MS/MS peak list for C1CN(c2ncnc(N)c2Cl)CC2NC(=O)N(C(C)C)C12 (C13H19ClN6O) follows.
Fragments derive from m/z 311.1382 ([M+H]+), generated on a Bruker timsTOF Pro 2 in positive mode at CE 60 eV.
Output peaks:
strong (>30%): 82.0657 100.9906 147.0775 157.0284 182.0440 209.0594 225.0545 252.0649
medium (5-30%): 80.0497 145.0288
